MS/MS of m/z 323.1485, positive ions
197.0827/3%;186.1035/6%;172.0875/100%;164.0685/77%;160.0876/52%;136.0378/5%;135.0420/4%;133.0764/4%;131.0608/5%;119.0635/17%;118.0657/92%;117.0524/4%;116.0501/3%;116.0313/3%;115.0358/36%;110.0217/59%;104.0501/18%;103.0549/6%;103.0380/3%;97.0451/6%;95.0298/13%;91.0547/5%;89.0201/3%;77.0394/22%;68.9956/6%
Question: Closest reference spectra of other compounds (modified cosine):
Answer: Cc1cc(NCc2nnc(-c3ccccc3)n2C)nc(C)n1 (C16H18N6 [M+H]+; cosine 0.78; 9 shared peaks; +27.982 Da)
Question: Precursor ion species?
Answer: [M+H]+
Question: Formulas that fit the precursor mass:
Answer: C15H24F2O3S (-0.6 ppm), C16H17F3N4 (+2.1 ppm), C18H26OS2 (-4.0 ppm), C10H19F5N4O2 (-4.9 ppm), C18H20F2O3 (+9.8 ppm); 40 CHNOPSFCl formulas within 10 ppm
Question: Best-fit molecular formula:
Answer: C16H17F3N4
Question: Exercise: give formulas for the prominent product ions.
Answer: 172.0875 C10H10N3+; 164.0685 C7H9F3N+; 160.0876 C9H10N3+; 115.0358 C6H5F2+; 97.0451 C6H6F+; 95.0298 C6H4F+; 77.0394 C6H5+; 68.9956 CF3+
Question: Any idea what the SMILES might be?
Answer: Cn1c(CN2CC3CC2(C(F)(F)F)C3)nnc1-c1ccccc1
Question: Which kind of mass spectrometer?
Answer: Bruker timsTOF Pro 2
Question: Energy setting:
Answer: 60 eV
Question: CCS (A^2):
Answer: 169.2
